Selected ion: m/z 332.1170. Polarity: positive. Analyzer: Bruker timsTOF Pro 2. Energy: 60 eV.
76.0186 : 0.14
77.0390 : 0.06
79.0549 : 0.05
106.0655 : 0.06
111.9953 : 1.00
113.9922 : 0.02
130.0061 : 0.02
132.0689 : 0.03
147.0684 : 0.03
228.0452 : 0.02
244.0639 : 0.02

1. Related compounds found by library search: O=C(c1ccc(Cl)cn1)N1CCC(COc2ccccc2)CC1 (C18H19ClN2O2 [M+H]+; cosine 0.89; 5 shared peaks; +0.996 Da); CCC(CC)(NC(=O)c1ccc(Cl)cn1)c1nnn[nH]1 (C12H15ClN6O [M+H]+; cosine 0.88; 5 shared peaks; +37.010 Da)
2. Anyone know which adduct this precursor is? [M+H]+
3. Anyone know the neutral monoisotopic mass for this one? 331.1088
4. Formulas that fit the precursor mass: C17H18ClN3O2 (+2.9 ppm), C23H13N3 (-3.7 ppm), C10H20F3N5S2 (-4.5 ppm); 57 CHNOPSFCl formulas within 10 ppm
5. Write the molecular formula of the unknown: C17H18ClN3O2
6. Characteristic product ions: 77.0390 = phenyl
7. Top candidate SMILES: c1cc(C(=O)Nc2cccc(NC(=O)CCC)c2C)ncc1Cl
